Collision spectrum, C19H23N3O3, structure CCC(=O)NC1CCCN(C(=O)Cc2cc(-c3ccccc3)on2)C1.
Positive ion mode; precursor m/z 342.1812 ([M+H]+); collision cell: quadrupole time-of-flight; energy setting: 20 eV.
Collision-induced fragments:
mz,intensity
84.081,158
157.135,481
186.056,87
269.129,201
286.156,999
342.182,689
CCS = 184.5
